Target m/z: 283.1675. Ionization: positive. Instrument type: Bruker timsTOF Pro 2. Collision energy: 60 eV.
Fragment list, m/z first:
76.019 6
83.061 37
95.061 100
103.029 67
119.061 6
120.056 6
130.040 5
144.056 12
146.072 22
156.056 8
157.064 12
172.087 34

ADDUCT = [M+H]+
NEUTRAL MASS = 282.1593
FORMULA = C15H18N6
RDBE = 10
GROUPS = tertiary amine, aniline nitrogen, nitrile, pyridine, piperazine, imidazole
SMILES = Cn1cncc1CN1CCN(c2ccc(C#N)cn2)CC1
